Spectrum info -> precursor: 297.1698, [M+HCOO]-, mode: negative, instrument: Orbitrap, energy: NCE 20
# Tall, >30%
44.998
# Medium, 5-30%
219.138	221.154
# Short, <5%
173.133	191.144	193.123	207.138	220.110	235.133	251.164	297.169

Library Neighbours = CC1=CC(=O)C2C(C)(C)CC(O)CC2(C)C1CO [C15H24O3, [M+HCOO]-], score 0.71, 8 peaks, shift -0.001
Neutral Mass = 252.1725
Candidate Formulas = C10H25ClN4O (-0.4 ppm), C8H21FN6O2 (+2.4 ppm), C13H26F2S (-2.9 ppm), C15H24O3 (-3.8 ppm); 5 CHNOPSFCl formulas within 5 ppm
Formula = C15H24O3
Precursor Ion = C16H25O5-
Neutral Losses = CH2O2 (formic acid from the adduct) to 251.164
Rdbe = 4
Class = Organic oxygen compounds > Organooxygen compounds > Carbonyl compounds
Np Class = Terpenoids / Sesquiterpenoids
Groups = ketone, alcohol
Smiles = CC1(C)CCCC2(C)C1C(=O)C=C(C)C2(O)CO
Name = 9alpha,11-Dihydroxydrim-7-en-6-one
Reported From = Aspergillus ustus
